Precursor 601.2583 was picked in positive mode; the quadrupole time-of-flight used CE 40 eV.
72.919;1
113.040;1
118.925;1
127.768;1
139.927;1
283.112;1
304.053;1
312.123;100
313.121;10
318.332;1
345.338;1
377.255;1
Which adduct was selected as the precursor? [2M+Na]+
Formula: C14H16FN5O
Parent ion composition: C28H32F2N10NaO2+
Please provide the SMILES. NC1CCCN(C(=O)c2cn(-c3ccc(F)cc3)nn2)C1
